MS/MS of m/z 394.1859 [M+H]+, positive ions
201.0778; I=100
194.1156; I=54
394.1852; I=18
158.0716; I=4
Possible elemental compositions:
C19H22F3N5O (+2.5 ppm), C21H23N5O3 (-3.7 ppm), C16H32ClF3NO2P (-6.4 ppm), C12H28FN3O10 (+7.0 ppm), C21H25F2NO4 (+8.8 ppm); 83 CHNOPSFCl formulas within 10 ppm
Elemental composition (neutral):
C19H22F3N5O
Fragment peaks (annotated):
201.0778 C10H9N4O+; 194.1156 C9H15F3N+; 158.0716 C9H8N3+
Enter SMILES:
O=C(NCc1ncnn1-c1ccccc1)N1CCC(C(F)(F)F)C2(CCC2)C1
MS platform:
Bruker timsTOF Pro 2
CE:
20 eV
Collision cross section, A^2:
193.5
